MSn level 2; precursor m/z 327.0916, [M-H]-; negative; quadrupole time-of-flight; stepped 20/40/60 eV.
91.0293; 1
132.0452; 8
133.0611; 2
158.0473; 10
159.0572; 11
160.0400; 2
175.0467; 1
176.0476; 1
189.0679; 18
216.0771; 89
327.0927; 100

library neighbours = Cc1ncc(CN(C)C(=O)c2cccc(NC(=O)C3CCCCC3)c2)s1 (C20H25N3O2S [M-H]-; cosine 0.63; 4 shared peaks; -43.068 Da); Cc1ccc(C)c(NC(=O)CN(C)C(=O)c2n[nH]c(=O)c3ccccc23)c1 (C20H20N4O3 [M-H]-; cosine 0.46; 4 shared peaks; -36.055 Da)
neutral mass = 328.0990
formula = C15H18ClFN2O3
precursor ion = C15H17ClFN2O3-
smiles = CCOc1c(Cl)cccc1CC(=O)N1CC(F)CC1C(N)=O
name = (2S,4R)-1-[2-(3-chloro-2-ethoxyphenyl)acetyl]-4-fluoropyrrolidine-2-carboxamide
